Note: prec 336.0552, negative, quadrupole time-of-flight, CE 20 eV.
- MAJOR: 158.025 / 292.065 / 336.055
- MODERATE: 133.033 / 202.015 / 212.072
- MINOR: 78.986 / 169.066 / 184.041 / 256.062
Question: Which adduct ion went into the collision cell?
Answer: [M-H]-
Question: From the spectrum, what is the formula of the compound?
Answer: C15H15NO6S
Question: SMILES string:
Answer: CS(=O)(=O)C1(C(=O)Nc2ccc3oc(C(=O)O)cc3c2)CCC1
